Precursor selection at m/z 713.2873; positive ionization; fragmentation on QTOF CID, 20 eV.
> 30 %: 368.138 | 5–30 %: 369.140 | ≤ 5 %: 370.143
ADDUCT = [2M+Na]+
NEUTRAL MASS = 345.1489
FORMULA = C18H20FN3O3
FRAGMENTS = 368.138 C18H20FN3NaO3+
RDBE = 10
